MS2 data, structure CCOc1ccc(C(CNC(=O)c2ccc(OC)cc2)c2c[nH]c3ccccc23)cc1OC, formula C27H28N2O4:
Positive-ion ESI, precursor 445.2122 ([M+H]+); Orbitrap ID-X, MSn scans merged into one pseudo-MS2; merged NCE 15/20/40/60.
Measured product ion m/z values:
135.044 100
328.154 53
77.038 21
92.026 19
95.049 11
125.060 7
51.023 6
293.128 6
64.031 5
63.023 4
105.045 4
79.054 2
53.039 2
